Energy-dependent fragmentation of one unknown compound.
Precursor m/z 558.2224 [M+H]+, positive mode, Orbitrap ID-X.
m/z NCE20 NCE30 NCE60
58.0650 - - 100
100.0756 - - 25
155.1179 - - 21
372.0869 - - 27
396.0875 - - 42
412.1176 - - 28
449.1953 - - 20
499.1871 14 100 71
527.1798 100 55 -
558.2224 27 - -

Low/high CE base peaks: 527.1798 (C25H28ClN6O5+) / 58.0650 (C3H8N+).
Fragments	527.1798 C25H28ClN6O5+, 499.1871 C24H28ClN6O4+, 155.1179 C8H15N2O+, 100.0756 C5H10NO+, 58.0650 C3H8N+
Formula	C26H32ClN7O5
Smiles	CNC(=O)COc1cc2cc(Nc3nc(N4CCC(C(=O)N(C)C)CC4)ncc3Cl)cc(OC)c2n(C)c1=O
